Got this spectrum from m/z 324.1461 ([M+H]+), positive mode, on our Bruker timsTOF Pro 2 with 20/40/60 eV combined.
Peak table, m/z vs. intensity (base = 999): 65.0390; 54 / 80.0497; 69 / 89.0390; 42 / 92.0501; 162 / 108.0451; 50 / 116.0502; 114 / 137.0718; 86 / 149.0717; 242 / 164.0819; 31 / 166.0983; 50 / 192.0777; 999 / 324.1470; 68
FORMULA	C17H17N5O2
SMILES	Cn1cnc2c(c1=O)CCN(C(=O)NCc1ccc(C#N)cc1)C2
